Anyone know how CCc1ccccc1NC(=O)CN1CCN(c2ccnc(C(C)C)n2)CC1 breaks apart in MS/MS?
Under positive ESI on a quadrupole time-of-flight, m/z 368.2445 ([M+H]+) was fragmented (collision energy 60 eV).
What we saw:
# LESS ABUNDANT
148.088 [C8H10N3+], 95.061 [C5H7N2+], 149.096, 121.077 [C7H9N2+], 123.092 [C7H11N2+], 192.150 [C11H18N3+], 138.105 [C7H12N3+], 107.061 [C6H7N2+], 219.162 [C12H19N4+], 175.111, 147.080 [C10H11O+]
# ABUNDANT
164.120 [C9H14N3+], 150.103 [C8H12N3+], 190.135 [C11H16N3+], 122.085 [C7H10N2+], 137.108
